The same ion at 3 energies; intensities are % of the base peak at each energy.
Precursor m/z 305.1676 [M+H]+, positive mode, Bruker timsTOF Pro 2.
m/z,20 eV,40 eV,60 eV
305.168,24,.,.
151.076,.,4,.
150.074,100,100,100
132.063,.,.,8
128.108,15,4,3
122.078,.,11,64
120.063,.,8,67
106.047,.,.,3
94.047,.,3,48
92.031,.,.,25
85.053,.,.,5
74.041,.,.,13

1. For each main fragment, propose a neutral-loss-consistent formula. 150.074 C6H10F2NO+; 128.108 C7H14NO+; 122.078 C5H10F2N+; 120.063 C5H8F2N+; 94.047 C3H6F2N+; 92.031 C3H4F2N+; 74.041 C3H5FN+
2. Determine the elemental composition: C14H22F2N2O3
3. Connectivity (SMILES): O=C(C1COCCN1CC(F)F)N1C2CCC1C(CO)C2
